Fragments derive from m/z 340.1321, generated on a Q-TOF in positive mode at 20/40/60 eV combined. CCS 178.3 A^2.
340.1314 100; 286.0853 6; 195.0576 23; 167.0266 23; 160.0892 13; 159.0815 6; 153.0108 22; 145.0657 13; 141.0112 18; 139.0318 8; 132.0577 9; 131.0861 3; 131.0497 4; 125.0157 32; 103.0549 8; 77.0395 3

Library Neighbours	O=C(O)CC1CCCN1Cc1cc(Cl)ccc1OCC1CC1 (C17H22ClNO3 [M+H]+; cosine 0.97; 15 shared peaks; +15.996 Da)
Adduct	[M+H]+
Neutral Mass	339.1237
Formula	C17H22ClNO4
Precursor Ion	C17H23ClNO4+
Fragments	195.0576 C11H12ClO+, 167.0266 C9H8ClO+, 125.0157 C7H6Cl+
Name	1-{[5-chloro-2-(cyclopropylmethoxy)phenyl]methyl}-4-hydroxypiperidine-4-carboxylic acid
Smiles	O=C(O)C1(O)CCN(Cc2cc(Cl)ccc2OCC2CC2)CC1
